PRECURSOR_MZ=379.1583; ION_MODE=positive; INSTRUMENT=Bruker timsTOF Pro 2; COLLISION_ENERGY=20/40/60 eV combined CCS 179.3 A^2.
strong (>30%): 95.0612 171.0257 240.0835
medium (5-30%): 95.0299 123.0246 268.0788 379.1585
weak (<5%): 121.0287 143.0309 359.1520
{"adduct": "[M+H]+", "formula": "C18H20F2N4O3", "fragments": "359.1520 C18H20FN4O3+, 268.0788 C13H12F2NO3+, 240.0835 C12H12F2NO2+, 171.0257 C8H5F2O2+, 123.0246 C7H4FO+, 121.0287 C7H5O2+", "neutral_losses": "FH (hydrogen fluoride) to 359.1520", "smiles": "C1CCN(C(=O)c2ccccc2OC(F)F)C1C(=O)NCc1ccnn1C"}
